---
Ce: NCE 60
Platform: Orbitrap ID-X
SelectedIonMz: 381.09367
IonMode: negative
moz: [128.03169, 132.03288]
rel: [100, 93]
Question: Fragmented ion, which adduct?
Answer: [M+Cl]-
Question: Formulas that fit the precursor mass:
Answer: C17H16F2N4O2 (+0.4 ppm), C14H25F3O2S2 (-1.6 ppm), C19H20ClFN2O (-1.6 ppm); 41 CHNOPSFCl formulas within 5 ppm
Question: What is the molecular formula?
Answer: C17H16F2N4O2
Question: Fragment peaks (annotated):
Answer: 128.03169 C6H4F2N-
Question: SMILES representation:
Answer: CN(C)Cc1noc2ccc(NC(=O)Nc3c(F)cccc3F)cc12
